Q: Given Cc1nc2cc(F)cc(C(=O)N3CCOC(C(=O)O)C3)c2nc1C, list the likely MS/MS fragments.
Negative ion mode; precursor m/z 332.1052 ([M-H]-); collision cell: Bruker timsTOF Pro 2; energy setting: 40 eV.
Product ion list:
LARGE, above 30% of base peak:
175.068
MEDIUM, 5-30%:
155.063 / 199.053 / 244.090
SMALL, below 5%:
149.052 / 155.059 / 200.062 / 214.077
Ion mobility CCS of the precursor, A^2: 170.4
